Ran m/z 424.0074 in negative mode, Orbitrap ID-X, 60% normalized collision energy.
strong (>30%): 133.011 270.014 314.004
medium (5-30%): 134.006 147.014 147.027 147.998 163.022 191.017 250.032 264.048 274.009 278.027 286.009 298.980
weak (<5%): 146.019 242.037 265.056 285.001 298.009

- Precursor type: [M-H]-
- Molecule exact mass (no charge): 425.0158
- What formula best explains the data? C18H16ClNO5S2
- Precursor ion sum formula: C18H15ClNO5S2-
- Major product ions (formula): 191.017 C10H7O2S-; 163.022 C9H7OS-; 147.027 C9H7S-; 133.011 C8H5S-
- Which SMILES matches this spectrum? COC(=O)c1sc2ccccc2c1S(=O)(=O)Nc1cc(C)c(Cl)cc1OC
